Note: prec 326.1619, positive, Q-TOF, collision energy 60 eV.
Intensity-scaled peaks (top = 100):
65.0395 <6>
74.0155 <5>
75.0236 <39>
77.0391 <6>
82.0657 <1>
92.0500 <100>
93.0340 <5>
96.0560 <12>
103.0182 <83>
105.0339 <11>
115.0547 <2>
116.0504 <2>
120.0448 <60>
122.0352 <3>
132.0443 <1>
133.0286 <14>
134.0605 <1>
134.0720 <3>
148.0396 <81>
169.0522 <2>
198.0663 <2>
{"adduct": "[M+H]+", "neutral_mass": "325.1539", "fragments": "148.0396 C8H6NO2+, 133.0286 C8H5O2+, 120.0448 C7H6NO+, 105.0339 C7H5O+, 103.0182 C7H3O+, 96.0560 C4H6N3+, 92.0500 C6H6N+, 75.0236 C6H3+", "diagnostic_ions": "105.0339 = benzoyl; 77.0391 = phenyl", "formula": "C17H19N5O2", "smiles": "NC(=O)c1cccc(C(=O)N2CCC(Nc3cccnn3)CC2)c1"}
